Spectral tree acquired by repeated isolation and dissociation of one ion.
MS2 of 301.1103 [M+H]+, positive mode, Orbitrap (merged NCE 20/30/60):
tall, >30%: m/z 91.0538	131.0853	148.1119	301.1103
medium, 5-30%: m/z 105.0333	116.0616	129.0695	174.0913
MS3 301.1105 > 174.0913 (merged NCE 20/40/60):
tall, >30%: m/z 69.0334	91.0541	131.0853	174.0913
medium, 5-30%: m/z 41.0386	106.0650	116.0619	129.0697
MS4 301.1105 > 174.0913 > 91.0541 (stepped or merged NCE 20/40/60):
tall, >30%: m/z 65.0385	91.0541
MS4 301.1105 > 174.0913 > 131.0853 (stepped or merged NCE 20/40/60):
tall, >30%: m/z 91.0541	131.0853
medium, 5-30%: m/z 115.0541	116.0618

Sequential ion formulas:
C17H18ClN2O+ -(C6H6ClN)-> C11H12NO+ -(C4H5NO)-> C7H7+
C17H18ClN2O+ -(C6H6ClN)-> C11H12NO+ -(CHNO)-> C10H11+
Formula: C17H17ClN2O
Smiles: O=C(Nc1ccc(Cl)cc1)N1CCC(c2ccccc2)C1
